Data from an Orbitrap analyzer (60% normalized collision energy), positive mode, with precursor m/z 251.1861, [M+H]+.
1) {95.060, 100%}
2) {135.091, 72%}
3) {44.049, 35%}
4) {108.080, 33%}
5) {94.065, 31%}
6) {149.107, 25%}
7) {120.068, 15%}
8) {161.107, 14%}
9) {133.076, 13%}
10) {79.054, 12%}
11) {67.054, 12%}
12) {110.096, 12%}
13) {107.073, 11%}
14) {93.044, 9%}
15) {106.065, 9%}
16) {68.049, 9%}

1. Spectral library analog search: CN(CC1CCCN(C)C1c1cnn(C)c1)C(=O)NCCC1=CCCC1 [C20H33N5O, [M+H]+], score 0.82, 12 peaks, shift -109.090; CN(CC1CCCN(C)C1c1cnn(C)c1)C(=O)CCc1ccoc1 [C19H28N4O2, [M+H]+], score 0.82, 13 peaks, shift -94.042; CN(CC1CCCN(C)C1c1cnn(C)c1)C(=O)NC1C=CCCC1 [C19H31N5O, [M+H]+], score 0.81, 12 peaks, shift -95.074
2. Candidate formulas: C13H22N4O (-2.1 ppm), C12H26O5 (+3.2 ppm)
3. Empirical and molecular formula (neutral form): C13H22N4O
4. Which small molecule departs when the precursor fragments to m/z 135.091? C5H12N2O
5. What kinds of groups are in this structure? amide, tertiary amine, piperidine, pyrazole
6. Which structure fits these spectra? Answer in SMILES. CC(=O)NCC1CCCN(C)C1c1cnn(C)c1
